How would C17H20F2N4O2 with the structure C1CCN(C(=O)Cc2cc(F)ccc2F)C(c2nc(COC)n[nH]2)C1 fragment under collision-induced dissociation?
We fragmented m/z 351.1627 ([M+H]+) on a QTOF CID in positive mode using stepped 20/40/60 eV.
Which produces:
LARGE, above 30% of base peak: m/z 84.082, 127.036, 197.140, 351.164
MEDIUM, 5-30%: m/z 82.041, 114.067, 136.094, 148.088, 165.114, 238.105, 291.131, 319.137
SMALL, below 5%: m/z 96.082, 135.093, 137.108, 164.106
CCS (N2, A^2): 178.9
